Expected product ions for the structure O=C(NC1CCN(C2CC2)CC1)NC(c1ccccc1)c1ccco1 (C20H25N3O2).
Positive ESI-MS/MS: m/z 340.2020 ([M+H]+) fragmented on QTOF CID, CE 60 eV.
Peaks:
128.063 100 C10H8+
157.065 61 C11H9O+
129.070 47 C10H9+
127.055 36 C10H7+
115.055 8
124.113 3 C8H14N+
CCS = 184.6
